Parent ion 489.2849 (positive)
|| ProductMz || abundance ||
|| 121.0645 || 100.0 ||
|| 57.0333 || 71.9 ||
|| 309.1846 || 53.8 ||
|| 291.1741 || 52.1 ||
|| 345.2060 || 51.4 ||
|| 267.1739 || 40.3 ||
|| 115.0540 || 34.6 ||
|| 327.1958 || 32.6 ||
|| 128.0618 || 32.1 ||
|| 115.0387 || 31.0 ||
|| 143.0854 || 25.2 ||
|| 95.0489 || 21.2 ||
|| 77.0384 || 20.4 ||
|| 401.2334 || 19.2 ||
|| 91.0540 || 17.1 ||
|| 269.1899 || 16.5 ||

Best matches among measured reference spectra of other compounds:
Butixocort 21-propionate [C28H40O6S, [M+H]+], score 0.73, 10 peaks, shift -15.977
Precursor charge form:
[M+H]+
What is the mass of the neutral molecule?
488.2774
MolecularFormula:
C28H40O7
Which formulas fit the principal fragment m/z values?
345.2060 C21H29O4+, 327.1958 C21H27O3+, 309.1846 C21H25O2+, 267.1739 C19H23O+, 128.0618 C10H8+, 121.0645 C8H9O+, 115.0540 C9H7+, 57.0333 C3H5O+
2D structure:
CCCC(=O)OC1(C(=O)COC(=O)CC)CCC2C3CCC4=CC(=O)CCC4(C)C3C(O)CC21C
Compound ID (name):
Hydrocortisone buteprate
Instrument:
Orbitrap ID-X, MSn scans merged into one pseudo-MS2
Which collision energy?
stepped or merged NCE 20/30/40/60
